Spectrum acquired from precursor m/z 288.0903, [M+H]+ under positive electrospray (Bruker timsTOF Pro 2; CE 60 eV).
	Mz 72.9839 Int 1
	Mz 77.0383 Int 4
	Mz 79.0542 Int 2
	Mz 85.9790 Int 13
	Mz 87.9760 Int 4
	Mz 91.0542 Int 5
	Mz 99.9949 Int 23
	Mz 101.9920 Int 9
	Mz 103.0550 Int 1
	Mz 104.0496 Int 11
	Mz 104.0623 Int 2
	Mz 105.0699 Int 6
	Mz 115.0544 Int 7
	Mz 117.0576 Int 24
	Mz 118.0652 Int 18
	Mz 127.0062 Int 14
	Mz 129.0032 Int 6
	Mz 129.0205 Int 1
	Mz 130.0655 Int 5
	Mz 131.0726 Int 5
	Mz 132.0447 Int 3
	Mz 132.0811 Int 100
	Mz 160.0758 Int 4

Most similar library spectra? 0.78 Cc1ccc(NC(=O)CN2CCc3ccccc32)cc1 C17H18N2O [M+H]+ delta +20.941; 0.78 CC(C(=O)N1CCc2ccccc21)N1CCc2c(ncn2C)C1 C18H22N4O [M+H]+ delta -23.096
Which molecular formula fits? C15H14ClN3O
Elemental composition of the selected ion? C15H15ClN3O+
Which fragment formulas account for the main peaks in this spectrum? 132.0811 C9H10N+; 127.0062 C5H4ClN2+; 118.0652 C8H8N+; 117.0576 C8H7N+; 115.0544 C9H7+; 105.0699 C8H9+; 104.0496 C7H6N+; 91.0542 C7H7+
What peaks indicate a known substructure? 91.0542 = benzyl/tropylium, 77.0383 = phenyl
SMILES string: c12ccccc1N(C(=O)c1nc(C)ncc1Cl)CCC2
